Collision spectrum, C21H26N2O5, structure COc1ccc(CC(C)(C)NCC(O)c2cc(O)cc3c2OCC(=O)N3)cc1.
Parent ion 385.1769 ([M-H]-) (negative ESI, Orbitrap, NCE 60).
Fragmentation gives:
106.0418 145 C7H6O-
108.0211 126 C6H4O2-
123.0320 200 C6H5NO2-
124.0161 122
124.0397 114 C6H6NO2-
134.0240 75 C7H4NO2-
134.0480 149 C7H6N2O-
136.0397 138 C7H6NO2-
147.0318 85 C8H5NO2-
151.0267 999 C7H5NO3-
152.0346 284 C7H6NO3-
164.0346 176 C8H6NO3-
175.0267 193 C9H5NO3-
190.0501 292 C10H8NO3-
192.0293 290 C9H6NO4-
206.0450 507 C10H8NO4-
